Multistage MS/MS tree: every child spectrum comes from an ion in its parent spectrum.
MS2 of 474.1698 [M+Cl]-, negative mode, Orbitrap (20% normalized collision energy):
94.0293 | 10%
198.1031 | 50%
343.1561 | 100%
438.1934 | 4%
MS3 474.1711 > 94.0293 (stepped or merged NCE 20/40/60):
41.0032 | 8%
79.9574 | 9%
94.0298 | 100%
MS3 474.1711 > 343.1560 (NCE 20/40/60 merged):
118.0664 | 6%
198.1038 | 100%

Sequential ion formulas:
C26H25ClN5O2- -(C21H21ClN4O)-> C5H4NO-
C26H25ClN5O2- -(C5H6ClNO)-> C21H19N4O-
{"formula": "C26H25N5O2", "smiles": "O=C(Nc1cc(C2CC2)nn1-c1ccccc1)NC(Cn1ccccc1=O)c1ccccc1", "name": "3-(3-cyclopropyl-1-phenyl-1H-pyrazol-5-yl)-1-[2-(2-oxo-1,2-dihydropyridin-1-yl)-1-phenylethyl]urea"}
